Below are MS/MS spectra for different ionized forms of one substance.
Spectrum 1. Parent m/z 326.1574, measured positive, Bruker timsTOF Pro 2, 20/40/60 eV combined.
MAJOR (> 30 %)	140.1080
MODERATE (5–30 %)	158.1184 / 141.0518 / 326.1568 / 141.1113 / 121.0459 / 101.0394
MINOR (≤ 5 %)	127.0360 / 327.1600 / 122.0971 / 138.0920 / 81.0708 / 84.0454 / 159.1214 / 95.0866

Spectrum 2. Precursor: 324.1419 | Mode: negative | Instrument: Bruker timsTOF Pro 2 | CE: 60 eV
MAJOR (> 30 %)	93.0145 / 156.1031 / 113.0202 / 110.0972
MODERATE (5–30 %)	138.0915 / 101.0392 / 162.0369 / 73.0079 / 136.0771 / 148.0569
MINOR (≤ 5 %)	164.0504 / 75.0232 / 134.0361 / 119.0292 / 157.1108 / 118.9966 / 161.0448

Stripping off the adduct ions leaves 325.1501 from 326.1574 as [M+H]+; 325.1492 from 324.1419 as [M-H]-.
Formula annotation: C17H21F2NO3
Fragment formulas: from the [M+H]+ precursor, 158.1184 C8H16NO2+; 141.0518 C8H7F2+; 140.1080 C8H14NO+
Structure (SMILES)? O=C(O)CCC1CCCCN1C(=O)CCc1cc(F)ccc1F
